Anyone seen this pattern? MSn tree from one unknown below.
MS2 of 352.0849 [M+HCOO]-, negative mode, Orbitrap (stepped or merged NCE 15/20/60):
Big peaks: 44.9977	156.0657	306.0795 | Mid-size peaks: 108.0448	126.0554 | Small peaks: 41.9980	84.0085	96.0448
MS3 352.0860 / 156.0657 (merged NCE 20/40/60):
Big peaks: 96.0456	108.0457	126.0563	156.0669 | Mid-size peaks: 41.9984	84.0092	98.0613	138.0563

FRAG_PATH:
C16H18NO6S-, minus C9H8O3S gives C7H10NO3-
Determine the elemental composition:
C15H17NO4S
Output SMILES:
O=C(NCC(O)c1ccc(-c2cccs2)o1)C1CCOC1
